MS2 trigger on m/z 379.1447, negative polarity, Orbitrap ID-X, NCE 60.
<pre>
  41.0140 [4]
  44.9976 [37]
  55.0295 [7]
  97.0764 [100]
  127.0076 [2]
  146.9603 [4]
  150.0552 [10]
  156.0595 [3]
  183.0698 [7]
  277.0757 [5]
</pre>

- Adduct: [M+HCOO]-
- Which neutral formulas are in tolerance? C17H28Cl2O2 (-0.4 ppm), C16H22N4O2S (+0.4 ppm), C13H20F2N4O4 (+3.7 ppm); 26 CHNOPSFCl formulas within 5 ppm
- Which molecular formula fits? C16H22N4O2S
- Which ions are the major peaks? 277.0757 C12H13N4O2S-
- Substructure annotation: amide, methoxy, thioether, benzene ring
- Output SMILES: c1cc(OC)ccc1C(=O)NCc1nnc(SC)n1CCCC
